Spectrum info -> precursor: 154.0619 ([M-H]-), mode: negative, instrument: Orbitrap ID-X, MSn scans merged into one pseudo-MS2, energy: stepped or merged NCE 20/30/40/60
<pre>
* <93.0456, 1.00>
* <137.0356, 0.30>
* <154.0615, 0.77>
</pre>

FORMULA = C6H9N3O2
CLASS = Carboxylic acids and derivatives / Amino acids, peptides, and analogues
NP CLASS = Amino acids and Peptides > Small peptides
GROUPS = carboxylic acid; primary amine; imidazole
NAME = L-histidine
SMILES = NC(Cc1cnc[nH]1)C(=O)O
REPORTED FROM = Caenorhabditis elegans, Phaseolus vulgaris, Trigonella foenum-graecum and 13 more
